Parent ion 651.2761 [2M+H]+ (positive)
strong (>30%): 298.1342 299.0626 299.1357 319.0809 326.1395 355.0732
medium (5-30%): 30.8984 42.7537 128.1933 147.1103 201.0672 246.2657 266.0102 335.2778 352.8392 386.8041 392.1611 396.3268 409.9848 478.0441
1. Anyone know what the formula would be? C17H16FN5O
2. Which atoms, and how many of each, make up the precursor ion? C34H33F2N10O2+
3. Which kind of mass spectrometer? Bruker timsTOF Pro 2
4. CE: 40 eV
5. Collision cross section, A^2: 236.5
